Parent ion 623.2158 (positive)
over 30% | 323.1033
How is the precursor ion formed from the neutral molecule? [2M+Na]+. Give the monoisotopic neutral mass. 300.1135. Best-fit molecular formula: C14H13FN6O. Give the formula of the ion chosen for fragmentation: C28H26F2N12NaO2+. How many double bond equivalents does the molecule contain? 11. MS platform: Bruker timsTOF Pro 2. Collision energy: stepped 20/40/60 eV. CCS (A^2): 252.1.
